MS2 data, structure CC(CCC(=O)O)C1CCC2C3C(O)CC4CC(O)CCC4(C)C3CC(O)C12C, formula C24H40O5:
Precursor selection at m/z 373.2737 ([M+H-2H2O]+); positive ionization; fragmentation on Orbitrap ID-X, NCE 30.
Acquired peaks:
81.0698 (15), 107.0852 (17), 145.1009 (23), 147.1165 (23), 159.1164 (34), 185.1327 (15), 199.1476 (27), 209.1315 (16), 213.1635 (38), 227.1428 (20), 227.1794 (28), 245.1535 (35), 355.2630 (100)
